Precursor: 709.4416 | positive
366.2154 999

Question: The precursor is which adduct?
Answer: [2M+Na]+
Question: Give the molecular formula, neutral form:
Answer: C20H29N3O2
Question: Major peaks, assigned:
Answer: 366.2154 C20H29N3NaO2+
Question: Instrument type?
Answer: Bruker timsTOF Pro 2
Question: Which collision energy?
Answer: 20 eV
Question: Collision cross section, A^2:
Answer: 267.2
